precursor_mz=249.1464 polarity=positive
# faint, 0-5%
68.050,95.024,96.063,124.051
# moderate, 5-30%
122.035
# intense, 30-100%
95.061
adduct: [M+H]+
candidate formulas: C13H19F3O (+1.3 ppm), C11H16N6O (+2.3 ppm), C8H17FN6O2 (-2.3 ppm), C11H24N2S2 (+4.2 ppm), C10H21ClN4O (-5.1 ppm); 11 CHNOPSFCl formulas within 10 ppm
formula: C11H16N6O
smiles: CN(C)C(=O)c1cn[nH]c1NCc1ccnn1C
instrument: Bruker timsTOF Pro 2
collision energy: 40 eV
ccs: 158.9
